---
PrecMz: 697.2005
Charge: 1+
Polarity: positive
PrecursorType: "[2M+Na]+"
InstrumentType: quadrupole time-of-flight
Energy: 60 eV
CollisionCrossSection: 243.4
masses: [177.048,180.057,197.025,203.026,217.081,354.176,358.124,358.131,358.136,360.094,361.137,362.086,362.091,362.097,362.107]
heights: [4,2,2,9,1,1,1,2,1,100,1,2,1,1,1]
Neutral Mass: 337.1060
Precursor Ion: C32H34F4N6NaO2S2+
Formula: C16H17F2N3OS
Rdbe: 9
Groups: urea; benzene ring; thiazole; aryl fluoride
Smiles: O=C(NCCc1cc(F)ccc1F)NCc1csc(C2CC2)n1
Name: 3-[(2-cyclopropyl-1,3-thiazol-4-yl)methyl]-1-[2-(2,5-difluorophenyl)ethyl]urea
